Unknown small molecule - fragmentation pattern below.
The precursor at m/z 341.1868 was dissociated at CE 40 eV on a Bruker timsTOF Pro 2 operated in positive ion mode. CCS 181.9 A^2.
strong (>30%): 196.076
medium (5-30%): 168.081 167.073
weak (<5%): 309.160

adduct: [M+H]+
neutral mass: 340.1787
precursor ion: C20H25N2O3+
fragments: 196.076 C13H10NO+; 168.081 C12H10N+; 167.073 C12H9N+
formula: C20H24N2O3
rdbe: 10
groups: amide; methoxy; benzene ring; pyridine; pyrrolidine
smiles: COCC1CC(OC)CN1C(=O)c1cccc(-c2ccccn2)c1C
